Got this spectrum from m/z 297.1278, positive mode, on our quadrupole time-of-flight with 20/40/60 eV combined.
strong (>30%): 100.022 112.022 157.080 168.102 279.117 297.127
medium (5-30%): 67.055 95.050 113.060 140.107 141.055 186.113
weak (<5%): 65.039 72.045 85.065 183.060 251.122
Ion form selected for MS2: [M+H]+
Which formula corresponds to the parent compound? C14H20N2O3S
Q: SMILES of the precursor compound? O=C(O)C1CCC(C(=O)N(CC)CCc2nccs2)C1
